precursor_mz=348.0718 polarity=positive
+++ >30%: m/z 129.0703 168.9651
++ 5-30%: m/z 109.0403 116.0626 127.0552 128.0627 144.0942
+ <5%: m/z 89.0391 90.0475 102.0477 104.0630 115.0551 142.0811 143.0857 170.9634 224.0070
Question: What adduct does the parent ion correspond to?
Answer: [M+H]+
Question: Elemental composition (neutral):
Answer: C16H18BrN3O
Question: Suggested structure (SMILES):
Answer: Cn1nccc1C(=O)N1CCC(c2cccc(Br)c2)CC1
Question: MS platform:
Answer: Bruker timsTOF Pro 2
Question: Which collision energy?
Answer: 60 eV
Question: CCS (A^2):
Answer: 183.2
